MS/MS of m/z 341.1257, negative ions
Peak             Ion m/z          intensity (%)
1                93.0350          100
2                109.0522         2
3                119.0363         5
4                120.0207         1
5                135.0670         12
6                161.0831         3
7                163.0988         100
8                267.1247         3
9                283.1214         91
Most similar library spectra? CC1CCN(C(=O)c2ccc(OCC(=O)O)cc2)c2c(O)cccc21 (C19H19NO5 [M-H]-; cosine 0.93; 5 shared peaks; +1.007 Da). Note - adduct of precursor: [M-H]-. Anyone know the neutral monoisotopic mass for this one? 342.1328. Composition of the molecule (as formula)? C17H18N4O4. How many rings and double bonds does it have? 11. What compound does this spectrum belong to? 2-(4-{[4-(pyrrolidin-1-yl)pyrimidin-5-yl]carbamoyl}phenoxy)acetic acid. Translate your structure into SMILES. O=C(O)COc1ccc(C(=O)Nc2cncnc2N2CCCC2)cc1. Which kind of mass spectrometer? Bruker timsTOF Pro 2. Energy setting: 40 eV. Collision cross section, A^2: 189.4.
